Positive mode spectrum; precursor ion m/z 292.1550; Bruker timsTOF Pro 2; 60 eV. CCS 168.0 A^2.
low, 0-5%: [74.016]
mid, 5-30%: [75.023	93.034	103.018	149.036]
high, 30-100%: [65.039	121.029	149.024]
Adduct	[M+H]+
Neutral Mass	291.1471
Formula	C16H21NO4
Smiles	CCOCC1CCCN(C(=O)c2ccc(C(=O)O)cc2)C1
